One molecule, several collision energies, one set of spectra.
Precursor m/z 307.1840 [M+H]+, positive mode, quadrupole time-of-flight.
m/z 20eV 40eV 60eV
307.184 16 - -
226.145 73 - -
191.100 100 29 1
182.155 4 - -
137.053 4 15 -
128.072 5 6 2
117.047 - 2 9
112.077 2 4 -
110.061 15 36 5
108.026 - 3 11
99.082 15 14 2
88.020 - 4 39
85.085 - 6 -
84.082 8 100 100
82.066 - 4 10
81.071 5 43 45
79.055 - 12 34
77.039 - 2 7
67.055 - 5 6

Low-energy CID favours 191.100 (C8H13F2N2O+), whereas high-energy CID favours 84.082 (C5H10N+).
Q: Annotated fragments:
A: 226.145 C12H20NO3+; 191.100 C8H13F2N2O+; 137.053 C4H7F2N2O+; 108.026 C3H4F2NO+; 99.082 C6H11O+; 88.020 C3H3FNO+; 84.082 C5H10N+; 82.066 C5H8N+
Q: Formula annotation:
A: C14H24F2N2O3
Q: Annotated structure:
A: O=C(NCC(F)F)N1CCC(OCC2CCCCO2)CC1
Q: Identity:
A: N-(2,2-difluoroethyl)-4-[(oxan-2-yl)methoxy]piperidine-1-carboxamide
